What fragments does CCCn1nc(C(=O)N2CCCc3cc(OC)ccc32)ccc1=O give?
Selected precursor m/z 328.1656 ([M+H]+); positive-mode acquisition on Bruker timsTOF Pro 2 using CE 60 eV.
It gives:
big peaks, > 30 %: 148.076 [C9H10NO+]
mid-size peaks, 5–30 %: 163.099 [C10H13NO+] / 162.092 [C10H12NO+] / 147.068 [C9H9NO+] / 131.073 [C9H9N+] / 130.066 [C9H8N+] / 119.073 [C8H9N+]
small peaks, ≤ 5 %: 146.062 [C9H8NO+] / 132.045 [C8H6NO+] / 120.081 [C8H10N+] / 118.065 [C8H8N+]
Collision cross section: 179.5
